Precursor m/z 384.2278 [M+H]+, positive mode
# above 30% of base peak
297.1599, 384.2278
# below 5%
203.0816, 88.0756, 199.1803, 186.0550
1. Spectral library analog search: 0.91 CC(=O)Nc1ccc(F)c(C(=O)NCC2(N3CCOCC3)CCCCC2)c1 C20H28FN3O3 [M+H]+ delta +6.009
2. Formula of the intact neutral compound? C22H29N3O3
3. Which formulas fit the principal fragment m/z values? 297.1599 C18H21N2O2+; 203.0816 C11H11N2O2+
4. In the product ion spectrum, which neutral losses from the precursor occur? C4H9NO (morpholine) to 297.1599
5. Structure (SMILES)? O=C(Cn1ccc(=O)c2ccccc21)NCC1(N2CCOCC2)CCCCC1
6. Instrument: Orbitrap ID-X
7. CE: NCE 20
